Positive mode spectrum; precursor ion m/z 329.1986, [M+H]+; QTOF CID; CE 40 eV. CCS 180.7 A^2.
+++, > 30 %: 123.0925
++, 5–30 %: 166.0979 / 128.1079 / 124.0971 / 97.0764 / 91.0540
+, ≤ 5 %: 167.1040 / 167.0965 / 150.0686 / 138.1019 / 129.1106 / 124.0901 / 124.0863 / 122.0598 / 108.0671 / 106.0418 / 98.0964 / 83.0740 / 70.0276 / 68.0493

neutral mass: 328.1899
precursor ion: C18H25N4O2+
fragments: 166.0979 C8H12N3O+, 123.0925 C7H11N2+, 122.0598 C7H8NO+, 97.0764 C5H9N2+, 91.0540 C7H7+
diagnostic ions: 91.0540 = benzyl/tropylium
formula: C18H24N4O2
rdbe: 9
groups: urea, benzene ring, pyrazole
smiles: C=CCOc1ccccc1CNC(=O)NC(C)c1cn(C)nc1C
